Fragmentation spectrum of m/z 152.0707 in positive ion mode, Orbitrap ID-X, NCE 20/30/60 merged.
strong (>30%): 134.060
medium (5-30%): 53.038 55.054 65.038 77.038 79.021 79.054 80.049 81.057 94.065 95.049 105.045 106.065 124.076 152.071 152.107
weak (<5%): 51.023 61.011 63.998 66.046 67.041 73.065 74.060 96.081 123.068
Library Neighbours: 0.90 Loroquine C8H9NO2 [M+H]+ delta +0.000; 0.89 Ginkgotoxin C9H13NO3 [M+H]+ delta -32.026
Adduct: [M+H-H2O]+
Formula: C8H11NO3
Rdbe: 4
Class: Organoheterocyclic compounds > Pyridines and derivatives > Pyridoxines
Smiles: Cc1ncc(CO)c(CO)c1O
Name: pyridoxine
Reported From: Homo sapiens, Escherichia coli
